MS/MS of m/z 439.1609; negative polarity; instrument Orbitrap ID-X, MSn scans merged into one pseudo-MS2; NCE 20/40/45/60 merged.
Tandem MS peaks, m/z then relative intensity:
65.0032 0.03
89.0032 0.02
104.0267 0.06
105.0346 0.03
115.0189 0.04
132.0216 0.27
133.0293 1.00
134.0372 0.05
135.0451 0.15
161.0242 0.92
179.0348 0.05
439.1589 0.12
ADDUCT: [M-H]-
FRAGMENTS: 161.0242 C9H5O3-; 133.0293 C8H5O2-; 132.0216 C8H4O2-
FORMULA: C21H28O10
CLASS: Cinnamic acids and derivatives / Hydroxycinnamic acids and derivatives
NP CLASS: Shikimates and Phenylpropanoids / Phenylpropanoids (C6-C3) / Cinnamic acids and derivatives
GROUPS: ester; phenol; alcohol; glycoside; benzene ring
SMILES: O=C(C=Cc1ccc(O)c(O)c1)OC1C(OC2CCCCC2O)OC(CO)C(O)C1O
NAME: Grandidentoside
